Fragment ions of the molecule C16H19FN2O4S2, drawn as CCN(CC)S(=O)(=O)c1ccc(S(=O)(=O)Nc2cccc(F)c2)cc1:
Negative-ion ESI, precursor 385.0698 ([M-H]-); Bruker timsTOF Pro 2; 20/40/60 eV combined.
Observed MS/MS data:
high [30-100%] | 385.071 [C16H18FN2O4S2-]; 249.027
mid [5-30%] | 201.060; 185.065; 110.042 [C6H5FN-]; 109.034
low [0-5%] | 321.108; 184.057; 172.995; 89.028
